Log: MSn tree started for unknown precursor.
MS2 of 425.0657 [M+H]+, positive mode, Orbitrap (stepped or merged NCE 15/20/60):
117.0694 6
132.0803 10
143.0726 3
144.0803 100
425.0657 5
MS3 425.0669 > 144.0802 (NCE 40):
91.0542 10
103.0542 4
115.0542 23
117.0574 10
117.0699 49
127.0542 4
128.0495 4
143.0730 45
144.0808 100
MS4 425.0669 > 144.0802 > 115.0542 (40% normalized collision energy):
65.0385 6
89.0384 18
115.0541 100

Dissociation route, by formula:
C18H21N2O4S3+ -(C8H11NO4S3)-> C10H10N+ -(CH3N)-> C9H7+
{"formula": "C18H20N2O4S3", "smiles": "C1(NCCc2c[nH]c3ccccc23)CS(=O)(=O)CC1S(=O)(=O)c1cccs1"}
